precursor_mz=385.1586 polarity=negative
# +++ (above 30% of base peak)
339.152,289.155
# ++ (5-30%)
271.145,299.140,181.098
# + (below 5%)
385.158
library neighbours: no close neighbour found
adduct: [M+HCOO]-
formula: C17H22F2N2O3
fragments: 339.152 C17H21F2N2O3-; 299.140 C17H19N2O3-; 289.155 C16H21N2O3-; 271.145 C16H19N2O2-; 181.098 C9H13N2O2-
groups: amide; benzene ring
smiles: O=C(Cc1ccccc1OC(F)F)NCCNC(=O)C1CCCC1
instrument: Bruker timsTOF Pro 2
collision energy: 20 eV
ccs: 188.1
